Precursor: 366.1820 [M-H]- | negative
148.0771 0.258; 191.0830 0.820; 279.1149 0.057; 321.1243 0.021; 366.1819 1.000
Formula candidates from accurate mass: C21H25N3O3 (-0.9 ppm), C11H26ClF4N7 (+5.0 ppm), C17H31ClFNO4 (-9.0 ppm), C12H21F4N9 (+10.0 ppm); 48 CHNOPSFCl formulas within 10 ppm
Which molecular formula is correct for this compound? C21H25N3O3
Precursor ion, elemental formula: C21H24N3O3-
Give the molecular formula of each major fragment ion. 279.1149 C17H15N2O2-; 191.0830 C10H11N2O2-; 148.0771 C9H10NO-
Candidate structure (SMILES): N(C)(C)C(=O)CC(NC(=O)N1CCc2ccc(O)cc2C1)c1ccccc1
MS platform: Bruker timsTOF Pro 2
Collision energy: 20 eV
CCS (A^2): 190.9
